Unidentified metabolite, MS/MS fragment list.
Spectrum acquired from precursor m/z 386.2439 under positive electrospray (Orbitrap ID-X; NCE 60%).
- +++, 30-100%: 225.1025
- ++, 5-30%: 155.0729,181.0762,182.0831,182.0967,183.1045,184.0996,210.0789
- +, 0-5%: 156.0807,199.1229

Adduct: [M+H]+
So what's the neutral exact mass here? 385.2365
Which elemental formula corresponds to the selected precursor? C22H32N3O3+
Seeing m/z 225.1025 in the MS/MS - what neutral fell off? C8H19NO2
Best-fit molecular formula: C22H31N3O3
What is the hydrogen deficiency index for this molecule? 9
Structure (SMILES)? N(C(=O)NC(CO)CC(O)C(C)(C)C)C(C)c1ccc(-c2ccncc2)cc1
